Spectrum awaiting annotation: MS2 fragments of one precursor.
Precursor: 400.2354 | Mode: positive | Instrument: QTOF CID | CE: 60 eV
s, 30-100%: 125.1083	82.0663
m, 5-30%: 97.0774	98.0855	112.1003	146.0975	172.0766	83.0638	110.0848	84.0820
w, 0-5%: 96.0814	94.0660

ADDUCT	[M+H]+
NEUTRAL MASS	399.2270
FRAGMENTS	125.1083 C7H13N2+, 112.1003 C6H12N2+, 98.0855 C5H10N2+, 97.0774 C5H9N2+, 82.0663 C5H8N+
FORMULA	C21H29N5O3
SMILES	COCc1noc(C(C)N2CCN(CC(=O)N3CCCc4ccccc43)CC2)n1
